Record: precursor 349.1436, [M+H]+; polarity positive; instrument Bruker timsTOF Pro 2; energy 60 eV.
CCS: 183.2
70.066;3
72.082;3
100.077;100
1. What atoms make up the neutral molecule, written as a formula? C17H21ClN4O2
2. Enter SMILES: N#Cc1ccc(N2CCN(C(=O)CN3CCOCC3)CC2)cc1Cl
